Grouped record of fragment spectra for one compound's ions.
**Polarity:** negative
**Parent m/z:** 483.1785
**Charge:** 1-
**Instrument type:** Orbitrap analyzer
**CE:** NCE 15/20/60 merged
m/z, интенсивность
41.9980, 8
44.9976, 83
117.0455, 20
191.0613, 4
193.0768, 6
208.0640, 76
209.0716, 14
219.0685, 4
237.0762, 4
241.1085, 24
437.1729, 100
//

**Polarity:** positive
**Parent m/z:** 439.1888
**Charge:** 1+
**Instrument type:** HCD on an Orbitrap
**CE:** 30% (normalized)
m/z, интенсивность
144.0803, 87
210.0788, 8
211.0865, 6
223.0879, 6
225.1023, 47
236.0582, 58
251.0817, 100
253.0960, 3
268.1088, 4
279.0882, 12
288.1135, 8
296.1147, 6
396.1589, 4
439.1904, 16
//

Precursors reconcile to 438.1803 from 483.1785 as [M+HCOO]-, 438.1815 from 439.1888 as [M+H]+.
What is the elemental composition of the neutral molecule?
C25H22N6O2
Which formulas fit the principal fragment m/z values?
from the [M+HCOO]- precursor, 437.1729 C25H21N6O2-, 219.0685 C13H7N4-, 41.9980 CNO-
Candidate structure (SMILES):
[nH]1cc(CCNC(=O)c2nnn(-c3ccccc3OC)c2-c2ccccn2)c2ccccc12
